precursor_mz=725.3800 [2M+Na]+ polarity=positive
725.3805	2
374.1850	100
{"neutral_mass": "351.1947", "formula": "C21H25N3O2", "fragments": "374.1850 C21H25N3NaO2+", "instrument": "Bruker timsTOF Pro 2", "collision_energy": "stepped 20/40/60 eV", "ccs": "281.7"}
